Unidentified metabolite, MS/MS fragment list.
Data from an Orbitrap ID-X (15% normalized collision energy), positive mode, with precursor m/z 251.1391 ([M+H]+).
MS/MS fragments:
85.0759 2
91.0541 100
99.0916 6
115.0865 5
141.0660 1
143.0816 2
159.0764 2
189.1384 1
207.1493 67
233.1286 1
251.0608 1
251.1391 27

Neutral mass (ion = [M+H]+): 251.1391 - 1.0073 = 250.1318 Da.
Accurate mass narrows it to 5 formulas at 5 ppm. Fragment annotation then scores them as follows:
C13H18N2O3 +0.3 ppm, 100%
C10H19FN2O4 -4.2 ppm, 9%
C7H19N6O2P +4.4 ppm, 9%
m/z 189.1384 -> C12H17N2+ (from C13H18N2O3); no match within C10H19FN2O4.
Best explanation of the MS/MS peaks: C13H18N2O3 (+0.3 ppm, RDBE 6).
Observed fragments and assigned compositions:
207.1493 C12H19N2O+, loss of carbon dioxide (CO2)
115.0865 C5H11N2O+, loss of C8H8O2
99.0916 C5H11N2+, loss of C8H8O3
91.0541 C7H7+, loss of C6H12N2O3; benzyl/tropylium
Structural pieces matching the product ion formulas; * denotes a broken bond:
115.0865 *N1CCNCC1CO
99.0916 *CC1CNCCN1*
91.0541 *Cc1ccccc1
Identified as O=C(OCc1ccccc1)N1CCNCC1CO (molecular formula C13H18N2O3).
